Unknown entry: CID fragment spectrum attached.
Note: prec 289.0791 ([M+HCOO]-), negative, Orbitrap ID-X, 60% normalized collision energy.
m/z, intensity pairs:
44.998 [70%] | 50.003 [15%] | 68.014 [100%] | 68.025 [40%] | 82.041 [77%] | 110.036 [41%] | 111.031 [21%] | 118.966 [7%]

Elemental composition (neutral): C8H12N4O5. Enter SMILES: Nc1ncn(C2OC(CO)C(O)C2O)c(=O)n1. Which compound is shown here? 5-azacytidine.
